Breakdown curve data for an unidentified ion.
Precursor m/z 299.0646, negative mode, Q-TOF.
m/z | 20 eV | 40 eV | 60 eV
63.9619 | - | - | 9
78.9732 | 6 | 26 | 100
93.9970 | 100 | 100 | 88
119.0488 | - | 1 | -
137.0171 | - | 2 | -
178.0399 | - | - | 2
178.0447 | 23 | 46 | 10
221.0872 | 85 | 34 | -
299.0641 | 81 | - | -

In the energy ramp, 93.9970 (CH4NO2S-) starts as the base peak and 78.9732 (HNO2S-) ends as it.
adduct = [M-H]-
fragments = 221.0872 C10H13N4S-; 178.0447 C8H8N3S-; 93.9970 CH4NO2S-; 78.9732 HNO2S-
formula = C11H16N4O2S2
smiles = Cc1nc(NCCNS(C)(=O)=O)c2c(C)csc2n1
